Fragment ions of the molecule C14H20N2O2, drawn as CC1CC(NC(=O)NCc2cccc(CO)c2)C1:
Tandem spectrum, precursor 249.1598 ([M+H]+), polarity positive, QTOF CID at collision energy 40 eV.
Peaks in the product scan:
121.0651 (Intensität 1000) / 91.0545 (Intensität 598) / 77.0385 (Intensität 597) / 120.0814 (Intensität 520) / 105.0716 (Intensität 359) / 103.0543 (Intensität 257) / 146.0602 (Intensität 235) / 118.0782 (Intensität 158) / 105.0677 (Intensität 140) / 78.0484 (Intensität 137)
CCS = 160.1
